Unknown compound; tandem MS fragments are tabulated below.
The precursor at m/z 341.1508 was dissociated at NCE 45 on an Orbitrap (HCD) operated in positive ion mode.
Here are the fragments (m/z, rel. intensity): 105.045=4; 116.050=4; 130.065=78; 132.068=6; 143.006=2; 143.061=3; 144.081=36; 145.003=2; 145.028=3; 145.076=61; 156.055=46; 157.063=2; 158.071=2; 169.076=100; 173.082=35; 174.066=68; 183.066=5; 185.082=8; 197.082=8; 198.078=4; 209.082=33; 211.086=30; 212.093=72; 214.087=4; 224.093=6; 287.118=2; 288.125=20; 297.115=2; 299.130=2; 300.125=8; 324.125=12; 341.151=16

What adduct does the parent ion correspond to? [M+H]+
Suggest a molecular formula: C20H16N6
Any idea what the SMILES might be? c1ccc(-c2ccnc3nc(CCc4c[nH]c5ccccc45)nn23)nc1
